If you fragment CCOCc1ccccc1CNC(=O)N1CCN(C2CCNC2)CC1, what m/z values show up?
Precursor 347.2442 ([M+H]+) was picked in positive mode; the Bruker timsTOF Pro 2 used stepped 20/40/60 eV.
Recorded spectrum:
156.1502   999 C8H18N3+, 128.1190   147 C6H14N3+, 301.2034   82 C17H25N4O+, 347.2451   64 C19H31N4O2+, 146.0607   57 C9H8NO+, 111.0924   56 C6H11N2+, 105.0707   45 C8H9+, 87.0924   43 C4H11N2+, 182.1297   28 C9H16N3O+, 83.0612   24 C4H7N2+, 127.1235   21 C7H15N2+
CCS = 172.1
